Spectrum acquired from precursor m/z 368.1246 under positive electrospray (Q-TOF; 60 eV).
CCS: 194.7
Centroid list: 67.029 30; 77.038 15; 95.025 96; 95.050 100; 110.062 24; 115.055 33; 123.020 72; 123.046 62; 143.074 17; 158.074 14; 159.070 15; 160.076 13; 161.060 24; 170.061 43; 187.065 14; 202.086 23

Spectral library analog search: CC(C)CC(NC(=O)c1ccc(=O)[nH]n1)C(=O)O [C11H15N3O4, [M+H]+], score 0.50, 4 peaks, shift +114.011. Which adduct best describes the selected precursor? [M+H]+. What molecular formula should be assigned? C19H17N3O5. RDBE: 13. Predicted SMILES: COc1ccc(Oc2cc(NC(=O)c3ccc(=O)[nH]n3)ccc2OC)cc1. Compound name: N-[4-methoxy-3-(4-methoxyphenoxy)phenyl]-6-oxo-1,6-dihydropyridazine-3-carboxamide.
